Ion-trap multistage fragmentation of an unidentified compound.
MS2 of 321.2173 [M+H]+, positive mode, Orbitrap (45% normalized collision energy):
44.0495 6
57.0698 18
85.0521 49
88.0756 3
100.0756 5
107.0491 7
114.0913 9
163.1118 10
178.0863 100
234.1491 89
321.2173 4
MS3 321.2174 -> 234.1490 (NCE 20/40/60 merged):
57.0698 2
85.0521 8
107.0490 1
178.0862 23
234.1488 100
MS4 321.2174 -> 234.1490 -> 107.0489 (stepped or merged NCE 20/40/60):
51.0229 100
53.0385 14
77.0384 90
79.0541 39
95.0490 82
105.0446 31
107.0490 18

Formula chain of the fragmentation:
C18H29N2O3+ -(C4H9NO)-> C14H20NO2+ -(C7H13NO)-> C7H7O+
Which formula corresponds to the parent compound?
C18H28N2O3
Tentative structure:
CC(C)(C)c1ccc(OCC(=O)NCCN2CCOCC2)cc1
